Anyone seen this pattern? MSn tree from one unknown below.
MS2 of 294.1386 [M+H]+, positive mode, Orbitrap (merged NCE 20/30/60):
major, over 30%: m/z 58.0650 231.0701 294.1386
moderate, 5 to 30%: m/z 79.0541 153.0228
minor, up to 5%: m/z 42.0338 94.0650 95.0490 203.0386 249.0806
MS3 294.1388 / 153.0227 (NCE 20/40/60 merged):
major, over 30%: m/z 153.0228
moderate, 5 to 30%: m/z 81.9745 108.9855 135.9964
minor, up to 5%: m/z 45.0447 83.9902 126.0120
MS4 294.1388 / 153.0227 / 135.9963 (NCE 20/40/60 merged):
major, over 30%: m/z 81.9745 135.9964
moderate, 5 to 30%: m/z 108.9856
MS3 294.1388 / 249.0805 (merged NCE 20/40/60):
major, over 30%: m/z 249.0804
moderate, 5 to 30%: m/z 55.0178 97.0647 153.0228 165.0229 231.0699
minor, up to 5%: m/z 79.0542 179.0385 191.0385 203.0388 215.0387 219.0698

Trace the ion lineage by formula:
C13H20N5OS+, minus C8H15NO gives C5H5N4S+, minus H3N gives C5H2N3S+
C13H20N5OS+, minus C2H7N gives C11H13N4OS+
formula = C13H19N5OS
smiles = CN(C)CC1(O)CCCN(c2ncnc3scnc23)C1
